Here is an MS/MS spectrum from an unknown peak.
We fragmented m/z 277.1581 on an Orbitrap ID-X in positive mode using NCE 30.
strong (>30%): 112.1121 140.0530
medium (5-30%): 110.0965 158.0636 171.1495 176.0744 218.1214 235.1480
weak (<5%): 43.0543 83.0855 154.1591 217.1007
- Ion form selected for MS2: [M+H]+
- What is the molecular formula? C12H24N2O3S
- Proposed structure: CCC1CN(S(=O)(=O)C(C)C)CCC1NC(C)=O
